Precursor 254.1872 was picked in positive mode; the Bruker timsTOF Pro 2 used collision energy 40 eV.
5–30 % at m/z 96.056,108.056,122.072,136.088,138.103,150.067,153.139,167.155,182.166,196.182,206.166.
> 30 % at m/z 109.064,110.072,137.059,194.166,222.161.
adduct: [M+H]+
neutral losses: CH4O (methanol) to 222.161
formula: C13H23N3O2
groups: amide; methoxy; pyrazole
smiles: COCC(=O)Nc1cc(CC(C)C(C)(C)C)n[nH]1
